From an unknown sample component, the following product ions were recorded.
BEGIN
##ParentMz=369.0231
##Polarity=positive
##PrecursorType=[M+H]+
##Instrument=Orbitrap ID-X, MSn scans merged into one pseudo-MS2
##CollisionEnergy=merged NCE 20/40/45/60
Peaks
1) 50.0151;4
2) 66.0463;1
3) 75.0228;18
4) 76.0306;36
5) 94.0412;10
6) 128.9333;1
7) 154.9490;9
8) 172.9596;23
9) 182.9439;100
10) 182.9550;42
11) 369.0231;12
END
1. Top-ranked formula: C18H13BrN2O2
2. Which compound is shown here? 1-(4-BROMOBENZOYL)-5-(1,2-OXAZOL-5-YL)-2,3-DIHYDRO-1H-INDOLE
3. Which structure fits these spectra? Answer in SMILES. O=C(c1ccc(Br)cc1)N1CCc2cc(-c3ccno3)ccc21
